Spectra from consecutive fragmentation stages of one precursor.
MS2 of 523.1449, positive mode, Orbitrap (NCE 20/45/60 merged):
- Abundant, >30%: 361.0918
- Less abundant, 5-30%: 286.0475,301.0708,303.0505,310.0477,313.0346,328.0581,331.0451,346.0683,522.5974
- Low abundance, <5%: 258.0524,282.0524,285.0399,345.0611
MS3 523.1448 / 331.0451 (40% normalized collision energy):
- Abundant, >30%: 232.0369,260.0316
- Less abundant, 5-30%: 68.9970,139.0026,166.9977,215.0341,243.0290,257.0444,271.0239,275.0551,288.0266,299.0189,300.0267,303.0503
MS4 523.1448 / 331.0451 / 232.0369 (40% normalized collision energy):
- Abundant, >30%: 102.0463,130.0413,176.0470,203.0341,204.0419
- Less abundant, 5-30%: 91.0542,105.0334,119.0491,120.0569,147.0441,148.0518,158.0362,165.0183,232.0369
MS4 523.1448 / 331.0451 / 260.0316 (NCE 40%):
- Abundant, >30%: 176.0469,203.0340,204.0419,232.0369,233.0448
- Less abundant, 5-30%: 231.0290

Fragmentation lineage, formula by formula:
C24H27O13+, minus C8H16O5 gives C16H11O8+, minus C4H3O3 gives C12H8O5+
C24H27O13+, minus C8H16O5 gives C16H11O8+, minus C3H3O2 gives C13H8O6+
Q: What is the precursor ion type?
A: [M+H]+
Q: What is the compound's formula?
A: C24H26O13
Q: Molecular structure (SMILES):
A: COc1cc(OC)c(-c2coc3cc(OC4OC(CO)C(O)C(O)C4O)c(OC)c(O)c3c2=O)cc1O
